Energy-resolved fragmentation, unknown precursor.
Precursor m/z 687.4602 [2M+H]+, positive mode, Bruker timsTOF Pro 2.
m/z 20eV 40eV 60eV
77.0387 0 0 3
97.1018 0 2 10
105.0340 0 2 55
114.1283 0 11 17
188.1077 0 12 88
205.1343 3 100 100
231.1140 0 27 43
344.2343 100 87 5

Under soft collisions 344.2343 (C20H30N3O2+) leads; under hard collisions 205.1343 (C12H17N2O+) leads.
Fragments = 344.2343 C20H30N3O2+, 231.1140 C13H15N2O2+, 205.1343 C12H17N2O+, 188.1077 C12H14NO+, 114.1283 C7H16N+, 105.0340 C7H5O+, 97.1018 C7H13+
Formula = C20H29N3O2
Smiles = CC1(CNC(=O)NC2CCN(C(=O)c3ccccc3)CC2)CCCC1
